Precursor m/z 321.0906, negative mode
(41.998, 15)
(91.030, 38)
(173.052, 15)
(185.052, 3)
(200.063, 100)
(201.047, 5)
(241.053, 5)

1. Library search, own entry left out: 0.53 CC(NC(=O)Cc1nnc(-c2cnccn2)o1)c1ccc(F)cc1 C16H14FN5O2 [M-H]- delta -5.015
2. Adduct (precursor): [M-H]-
3. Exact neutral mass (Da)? 322.0978
4. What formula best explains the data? C16H11FN6O
5. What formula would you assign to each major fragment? 241.053 C12H6FN4O-; 200.063 C11H7FN3-; 91.030 C5H3N2-; 41.998 CNO-
6. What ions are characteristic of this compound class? 41.998 = cyanate
7. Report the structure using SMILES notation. n1ccnc(C(=O)NNc2nc3cc(F)ccc3n3cccc23)c1
8. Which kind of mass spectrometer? Orbitrap ID-X
9. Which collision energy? 60% (normalized)
